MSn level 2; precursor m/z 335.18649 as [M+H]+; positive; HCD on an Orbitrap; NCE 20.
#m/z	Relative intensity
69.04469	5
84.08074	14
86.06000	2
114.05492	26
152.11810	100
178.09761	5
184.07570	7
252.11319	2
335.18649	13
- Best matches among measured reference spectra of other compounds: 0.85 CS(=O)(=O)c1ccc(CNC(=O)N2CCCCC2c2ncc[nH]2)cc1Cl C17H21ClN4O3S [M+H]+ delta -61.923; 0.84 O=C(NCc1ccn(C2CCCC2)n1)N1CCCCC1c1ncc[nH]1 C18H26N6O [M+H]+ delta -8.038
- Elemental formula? C20H22N4O
- Identify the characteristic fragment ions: 84.08074 = tetrahydropyridinium (piperidine type)
- Enter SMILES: O=C(c1ccc(Cc2ccccc2)[nH]1)N1CCCCC1c1ncc[nH]1
